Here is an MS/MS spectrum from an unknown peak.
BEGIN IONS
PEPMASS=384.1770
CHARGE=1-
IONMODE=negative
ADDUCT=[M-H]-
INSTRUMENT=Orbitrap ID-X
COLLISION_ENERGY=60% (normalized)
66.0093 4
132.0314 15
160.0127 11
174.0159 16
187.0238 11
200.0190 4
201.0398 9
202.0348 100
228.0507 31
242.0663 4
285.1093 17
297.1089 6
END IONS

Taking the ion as [M-H]-, the neutral mass is 384.1770 + 1.0073 = 385.1843 Da.
Searched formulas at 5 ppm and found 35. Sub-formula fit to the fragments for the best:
C11H28FN9OS2 +0.1 ppm, 94%
C11H28N7O6P +1.1 ppm, 94%
C16H22F3N7O +1.3 ppm, 100%
C14H27N9S2 +3.1 ppm, 100%
C19H21F2N7 +4.2 ppm, 100%
Candidates C16H22F3N7O and C14H27N9S2 share identical fragment coverage; final call C16H22F3N7O (+1.3 ppm, RDBE 8).
Diagnostic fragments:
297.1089 C12H12F3N6-, loss of C4H9NO
285.1093 C11H12F3N6-, loss of C5H9NO
228.0507 C8H5F3N5-, loss of C8H16N2O
202.0348 C6H3F3N5-, loss of C10H18N2O
201.0398 C7H4F3N4-, loss of C9H17N3O
187.0238 C6H2F3N4-, loss of C10H19N3O
132.0314 C5H2N5-, loss of C11H19F3N2O
Fragment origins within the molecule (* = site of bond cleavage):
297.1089 *CN1CCC(Nc2cc(C(F)(F)F)nc3ncnn23)CC1
285.1093 *N1CCC(Nc2cc(C(F)(F)F)nc3ncnn23)CC1
202.0348 *Nc1cc(C(F)(F)F)nc2ncnn12
187.0238 *c1cc(C(F)(F)F)nc2ncnn12
The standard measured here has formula C16H22F3N7O and structure CCCNC(=O)CN1CCC(Nc2cc(C(F)(F)F)nc3ncnn23)CC1.
